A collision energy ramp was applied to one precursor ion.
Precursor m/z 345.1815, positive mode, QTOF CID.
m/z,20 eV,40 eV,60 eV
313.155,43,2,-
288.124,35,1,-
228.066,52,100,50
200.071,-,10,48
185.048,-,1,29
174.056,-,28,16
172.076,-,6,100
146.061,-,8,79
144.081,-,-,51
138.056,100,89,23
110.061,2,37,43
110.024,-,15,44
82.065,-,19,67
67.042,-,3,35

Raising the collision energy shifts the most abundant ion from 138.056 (C7H8NO2+) to 172.076 (C11H10NO+).
Selected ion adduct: [M+H]+. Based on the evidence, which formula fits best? C19H24N2O4. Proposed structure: COC(=O)c1cc(NC(=O)C2(C(=O)NC3CC3)CCC2)cc(C)c1C.
